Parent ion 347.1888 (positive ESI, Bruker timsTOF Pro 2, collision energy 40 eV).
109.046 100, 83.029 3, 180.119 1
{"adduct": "[M+H]+", "formula": "C18H23FN4O2", "smiles": "CCC(NC(=O)N(Cc1ccccc1F)C1CCC1)c1noc(C)n1"}
